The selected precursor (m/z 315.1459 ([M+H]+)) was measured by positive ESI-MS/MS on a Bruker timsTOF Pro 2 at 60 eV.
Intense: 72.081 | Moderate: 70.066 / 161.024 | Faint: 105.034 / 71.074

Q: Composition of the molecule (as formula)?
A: C16H18N4O3
Q: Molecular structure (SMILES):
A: CN(C)CCn1ccc(NC(=O)c2coc3cc(O)ccc23)n1
